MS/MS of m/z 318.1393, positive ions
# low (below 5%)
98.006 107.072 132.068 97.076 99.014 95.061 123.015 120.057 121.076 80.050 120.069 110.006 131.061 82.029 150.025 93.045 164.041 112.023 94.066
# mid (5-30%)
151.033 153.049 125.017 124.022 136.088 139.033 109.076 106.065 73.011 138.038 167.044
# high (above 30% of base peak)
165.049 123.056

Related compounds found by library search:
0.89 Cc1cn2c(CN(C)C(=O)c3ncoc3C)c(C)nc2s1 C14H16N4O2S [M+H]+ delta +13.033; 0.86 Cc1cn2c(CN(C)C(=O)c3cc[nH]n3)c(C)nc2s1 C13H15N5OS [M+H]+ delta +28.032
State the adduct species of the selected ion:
[M+H]+
Identify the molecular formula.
C15H19N5OS
Key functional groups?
amide; imidazole; pyrazole; thiazole
Structural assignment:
c1c(C)sc2nc(C)c(CN(C)C(=O)c3cc(C)nn3C)n12
Instrument:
Bruker timsTOF Pro 2
Collision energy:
60 eV
Collision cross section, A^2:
177.8
